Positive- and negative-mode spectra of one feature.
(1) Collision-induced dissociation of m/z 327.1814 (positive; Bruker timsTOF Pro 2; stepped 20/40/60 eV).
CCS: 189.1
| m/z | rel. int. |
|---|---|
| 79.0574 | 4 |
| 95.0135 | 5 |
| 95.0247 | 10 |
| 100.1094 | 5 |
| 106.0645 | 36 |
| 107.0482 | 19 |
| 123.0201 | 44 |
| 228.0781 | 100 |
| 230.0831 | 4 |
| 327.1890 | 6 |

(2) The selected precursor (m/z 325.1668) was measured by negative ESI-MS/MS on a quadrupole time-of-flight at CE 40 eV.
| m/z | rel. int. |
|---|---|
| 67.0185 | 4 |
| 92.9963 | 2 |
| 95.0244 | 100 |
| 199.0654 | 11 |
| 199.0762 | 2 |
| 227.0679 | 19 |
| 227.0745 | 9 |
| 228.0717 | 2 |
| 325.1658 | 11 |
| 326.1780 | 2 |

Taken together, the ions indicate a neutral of 326.1741 from 327.1814 as [M+H]+; 326.1741 from 325.1668 as [M-H]-.
Q: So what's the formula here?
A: C18H22N4O2
Q: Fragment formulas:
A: from the [M-H]- precursor, 227.0679 C12H9N3O2-; 95.0244 C4H3N2O-
Q: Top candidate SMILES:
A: CC1CCCN(Cc2ccc(NC(=O)c3ccc(=O)[nH]n3)cc2)C1
